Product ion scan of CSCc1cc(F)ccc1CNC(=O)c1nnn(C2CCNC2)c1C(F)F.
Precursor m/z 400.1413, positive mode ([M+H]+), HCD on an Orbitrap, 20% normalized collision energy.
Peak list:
SHORT, <5% at m/z 70.0650,187.0677,400.1410.
MEDIUM, 5-30% at m/z 123.0604,322.1218.
TALL, >30% at m/z 169.0481.
